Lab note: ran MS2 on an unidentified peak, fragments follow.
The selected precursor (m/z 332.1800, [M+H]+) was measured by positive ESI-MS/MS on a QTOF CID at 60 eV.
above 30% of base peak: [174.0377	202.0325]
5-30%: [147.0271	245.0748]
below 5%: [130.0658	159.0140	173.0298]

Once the [M+H]+ adduct is accounted for, M = 332.1800 - 1.0073 = 331.1727 Da.
Of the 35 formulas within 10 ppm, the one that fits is C18H25N3OS (+2.7 ppm, RDBE 8).
Top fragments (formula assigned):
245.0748 C13H13N2OS+, loss of C5H13N
202.0325 C11H8NOS+, loss of C7H18N2
174.0377 C10H8NS+, loss of C8H18N2O
173.0298 C10H7NS+, loss of C8H19N2O
159.0140 C9H5NS+, loss of C9H21N2O
Substructure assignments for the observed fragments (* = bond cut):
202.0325 *C(=O)c1ccc(-c2nc(C)cs2)cc1
174.0377 *c1ccc(-c2nc(C)cs2)cc1
173.0298 *c1ccc(-c2nc(C)cs2)cc1
159.0140 *c1ccc(-c2nc(*)cs2)cc1
Here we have N-[2-(dimethylamino)ethyl]-4-(4-methyl-1,3-thiazol-2-yl)-N-(propan-2-yl)benzamide, C18H25N3OS, whose SMILES is Cc1csc(-c2ccc(C(=O)N(CCN(C)C)C(C)C)cc2)n1.
